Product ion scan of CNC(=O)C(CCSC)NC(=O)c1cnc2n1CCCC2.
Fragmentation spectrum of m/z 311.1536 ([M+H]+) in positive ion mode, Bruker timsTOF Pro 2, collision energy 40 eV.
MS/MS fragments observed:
122.0842	9 C7H10N2+;
149.0715	12 C8H9N2O+;
177.1264	6;
190.0984	3 C10H12N3O+;
204.1140	100 C11H14N3O+;
252.1169	10 C12H18N3OS+
CCS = 178.5
